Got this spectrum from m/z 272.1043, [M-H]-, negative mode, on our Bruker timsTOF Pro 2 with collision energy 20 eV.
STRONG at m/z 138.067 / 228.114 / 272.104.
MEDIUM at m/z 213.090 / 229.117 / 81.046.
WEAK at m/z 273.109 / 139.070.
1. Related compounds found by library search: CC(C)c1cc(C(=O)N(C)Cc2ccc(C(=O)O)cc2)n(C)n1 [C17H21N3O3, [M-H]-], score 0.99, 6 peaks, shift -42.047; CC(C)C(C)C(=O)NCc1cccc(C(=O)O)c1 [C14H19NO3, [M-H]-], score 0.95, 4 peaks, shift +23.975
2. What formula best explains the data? C14H15N3O3
3. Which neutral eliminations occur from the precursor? CO2 (carbon dioxide) to 228.114
4. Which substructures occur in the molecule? carboxylic acid; amide; benzene ring; pyrazole
5. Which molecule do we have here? 4-{[N-methyl-1-(1-methyl-1H-pyrazol-5-yl)formamido]methyl}benzoic acid
6. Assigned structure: CN(Cc1ccc(C(=O)O)cc1)C(=O)c1ccnn1C
